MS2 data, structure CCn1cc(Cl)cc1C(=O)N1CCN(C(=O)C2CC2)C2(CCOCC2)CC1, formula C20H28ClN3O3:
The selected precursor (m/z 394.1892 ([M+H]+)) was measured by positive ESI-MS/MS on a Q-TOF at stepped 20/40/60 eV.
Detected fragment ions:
{"peak_mz": [156.022,284.116,394.189,221.165,155.082,296.117,127.990,112.076,142.043,99.056,199.064,99.995],
 "abundance": [100,29,25,25,20,12,10,7,7,6,6,5]}
